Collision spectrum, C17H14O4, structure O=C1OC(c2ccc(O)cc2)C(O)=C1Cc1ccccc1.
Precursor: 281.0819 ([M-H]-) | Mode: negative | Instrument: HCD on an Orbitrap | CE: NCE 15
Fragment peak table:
big peaks [> 30 %]	237.091
mid-size peaks [5–30 %]	93.034 143.050 219.081
small peaks [≤ 5 %]	209.097 281.081
